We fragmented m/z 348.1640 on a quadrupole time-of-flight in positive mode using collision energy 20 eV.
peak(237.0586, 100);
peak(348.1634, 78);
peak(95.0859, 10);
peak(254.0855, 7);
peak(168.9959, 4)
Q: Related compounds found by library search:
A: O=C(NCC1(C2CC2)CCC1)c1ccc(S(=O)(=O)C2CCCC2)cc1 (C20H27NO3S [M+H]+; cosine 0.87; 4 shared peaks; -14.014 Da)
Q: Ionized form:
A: [M+H]+
Q: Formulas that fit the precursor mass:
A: C16H26FNO4S (+0.2 ppm), C19H25NO3S (+3.5 ppm), C11H21F4N5O3 (-3.8 ppm), C10H24F2N5O4P (+9.6 ppm); 48 CHNOPSFCl formulas within 10 ppm
Q: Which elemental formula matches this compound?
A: C19H25NO3S
Q: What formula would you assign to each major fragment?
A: 254.0855 C12H16NO3S+, 237.0586 C12H13O3S+, 168.9959 C7H5O3S+, 95.0859 C7H11+
Q: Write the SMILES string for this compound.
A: O=C(NCC1(C2CC2)CC1)c1ccc(S(=O)(=O)C2CCCC2)cc1
